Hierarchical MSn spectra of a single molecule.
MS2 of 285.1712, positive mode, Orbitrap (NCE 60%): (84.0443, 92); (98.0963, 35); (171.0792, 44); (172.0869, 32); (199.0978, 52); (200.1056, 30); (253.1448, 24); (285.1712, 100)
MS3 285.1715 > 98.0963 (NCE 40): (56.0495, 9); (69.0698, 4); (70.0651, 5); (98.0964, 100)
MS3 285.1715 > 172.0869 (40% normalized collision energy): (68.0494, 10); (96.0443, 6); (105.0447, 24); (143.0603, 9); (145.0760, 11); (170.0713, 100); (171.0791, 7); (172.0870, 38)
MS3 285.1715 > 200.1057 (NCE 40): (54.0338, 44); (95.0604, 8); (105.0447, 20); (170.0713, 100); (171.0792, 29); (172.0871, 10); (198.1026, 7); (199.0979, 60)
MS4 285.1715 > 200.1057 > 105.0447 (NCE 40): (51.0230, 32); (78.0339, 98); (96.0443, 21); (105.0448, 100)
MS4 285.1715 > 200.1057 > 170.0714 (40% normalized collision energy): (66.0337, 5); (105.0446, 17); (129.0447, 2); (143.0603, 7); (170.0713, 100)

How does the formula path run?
C16H21N4O+ -(C10H9N3O)-> C6H12N+
C16H21N4O+ -(C6H11NO)-> C10H10N3+
C16H21N4O+ -(C5H9O)-> C11H12N4+ -(C5H7N2)-> C6H5N2+
C16H21N4O+ -(C5H9O)-> C11H12N4+ -(CH4N)-> C10H8N3+
{"adduct": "[M+H]+", "formula": "C16H20N4O", "smiles": "c1ncccc1-c1nc(C)cc(N2CCC(CO)CC2)n1"}
